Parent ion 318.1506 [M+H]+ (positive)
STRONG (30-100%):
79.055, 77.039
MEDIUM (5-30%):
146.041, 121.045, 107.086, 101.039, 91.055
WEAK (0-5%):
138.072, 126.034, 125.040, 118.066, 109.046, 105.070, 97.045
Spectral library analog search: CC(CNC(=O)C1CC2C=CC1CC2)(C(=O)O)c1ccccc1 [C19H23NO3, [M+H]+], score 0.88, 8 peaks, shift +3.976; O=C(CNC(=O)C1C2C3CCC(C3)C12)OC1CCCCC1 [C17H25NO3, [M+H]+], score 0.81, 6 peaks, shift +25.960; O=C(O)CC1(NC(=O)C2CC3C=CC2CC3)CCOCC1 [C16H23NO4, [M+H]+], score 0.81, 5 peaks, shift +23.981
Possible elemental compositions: C18H20FNO3 (+1.9 ppm), C15H25Cl2N3 (+2.4 ppm), C16H22F3NS (+2.6 ppm), C10H24FN3O5S (+4.0 ppm), C13H23N3O4S (+7.6 ppm); 37 CHNOPSFCl formulas within 10 ppm
Based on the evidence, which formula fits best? C18H20FNO3
Determine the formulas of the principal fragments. 146.041 C9H5FN+, 138.072 C8H9FN+, 121.045 C8H6F+, 107.086 C8H11+, 105.070 C8H9+, 101.039 C8H5+, 97.045 C6H6F+, 91.055 C7H7+
Please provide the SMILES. O=C(O)C(CNC(=O)C1CC2C=CC1CC2)c1ccc(F)cc1
Instrument: Bruker timsTOF Pro 2
Energy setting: 60 eV
CCS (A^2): 172.3
